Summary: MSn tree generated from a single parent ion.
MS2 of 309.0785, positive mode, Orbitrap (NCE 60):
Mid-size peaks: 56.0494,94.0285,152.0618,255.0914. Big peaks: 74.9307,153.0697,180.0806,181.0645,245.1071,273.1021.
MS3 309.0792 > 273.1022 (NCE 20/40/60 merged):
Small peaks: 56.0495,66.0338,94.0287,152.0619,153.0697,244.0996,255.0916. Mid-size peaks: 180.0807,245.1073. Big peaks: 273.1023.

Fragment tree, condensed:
C18H14ClN2O+ -(ClH)-> C18H13N2O+
{"adduct": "[M+H]+", "formula": "C18H13ClN2O", "smiles": "O=C(Nc1cccnc1Cl)c1ccc(-c2ccccc2)cc1", "name": "N-(2-chloro-3-pyridinyl)[1,1'-biphenyl]-4-carboxamide"}
